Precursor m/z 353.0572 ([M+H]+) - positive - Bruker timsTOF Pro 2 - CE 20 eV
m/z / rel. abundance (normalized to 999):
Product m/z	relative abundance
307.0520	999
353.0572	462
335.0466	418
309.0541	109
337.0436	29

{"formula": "C16H11F3N2O2S", "name": "2-{[3-cyano-6-(4-methylphenyl)-4-(trifluoromethyl)pyridin-2-yl]sulfanyl}acetic acid", "smiles": "Cc1ccc(-c2cc(C(F)(F)F)c(C#N)c(SCC(=O)O)n2)cc1"}
